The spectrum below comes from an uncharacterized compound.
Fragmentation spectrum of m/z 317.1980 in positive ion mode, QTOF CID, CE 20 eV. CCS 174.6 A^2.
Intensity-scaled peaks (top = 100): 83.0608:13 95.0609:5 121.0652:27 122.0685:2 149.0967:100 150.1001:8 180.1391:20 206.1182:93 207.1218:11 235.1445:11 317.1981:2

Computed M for [M+H]+: 317.1980 - 1.0073 = 316.1907
Of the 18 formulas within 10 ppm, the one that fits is C17H24N4O2 (+2.5 ppm, RDBE 8).
Reading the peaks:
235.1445 C13H19N2O2+, loss of C4H6N2
206.1182 C12H16NO2+, loss of C5H9N3
180.1391 C11H18NO+, loss of C6H7N3O
149.0967 C10H13O+, loss of C7H12N4O
121.0652 C8H9O+, loss of C9H16N4O
95.0609 C5H7N2+, loss of C12H18N2O2
83.0608 C4H7N2+, loss of C13H18N2O2
Fragmentation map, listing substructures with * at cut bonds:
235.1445 *CNC(=O)N(C)C(C)Cc1ccccc1OC
206.1182 *C(=O)N(C)C(C)Cc1ccccc1OC
180.1391 *N(C)C(C)Cc1ccccc1OC
149.0967 *C(C)Cc1ccccc1OC
In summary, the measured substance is COc1ccccc1CC(C)N(C)C(=O)NCc1cnn(C)c1, of composition C17H24N4O2.
